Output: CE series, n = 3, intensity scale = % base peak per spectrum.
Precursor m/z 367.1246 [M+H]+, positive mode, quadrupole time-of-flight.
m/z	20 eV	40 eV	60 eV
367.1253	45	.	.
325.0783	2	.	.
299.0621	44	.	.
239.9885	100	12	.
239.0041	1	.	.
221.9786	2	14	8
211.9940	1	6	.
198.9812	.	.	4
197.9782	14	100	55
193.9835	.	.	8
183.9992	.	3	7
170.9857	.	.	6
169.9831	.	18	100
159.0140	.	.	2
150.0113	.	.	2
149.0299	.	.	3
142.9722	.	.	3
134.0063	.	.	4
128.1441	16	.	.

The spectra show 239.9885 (C10H7ClNO2S+) as the strongest signal at low energy, with 169.9831 (C7H5ClNS+) taking its place at high energy.
fragments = 299.0621 C13H16ClN2O2S+; 239.9885 C10H7ClNO2S+; 221.9786 C10H5ClNOS+; 197.9782 C8H5ClNOS+; 169.9831 C7H5ClNS+; 128.1441 C8H18N+
formula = C18H23ClN2O2S
smiles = CC1CC1CN(C(=O)CC1Sc2ccc(Cl)cc2NC1=O)C(C)C
